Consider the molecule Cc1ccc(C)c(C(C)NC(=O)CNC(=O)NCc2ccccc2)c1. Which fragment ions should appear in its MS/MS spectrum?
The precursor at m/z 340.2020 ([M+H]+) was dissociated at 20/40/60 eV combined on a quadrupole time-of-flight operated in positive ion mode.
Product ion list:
(75.057 6) (C2H7N2O+),
(91.056 7) (C7H7+),
(105.071 13) (C8H9+),
(117.071 4) (C9H9+),
(118.079 4) (C9H10+),
(131.086 9) (C10H11+),
(133.102 100) (C10H13+),
(207.150 5) (C12H19N2O+)
CCS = 262.5
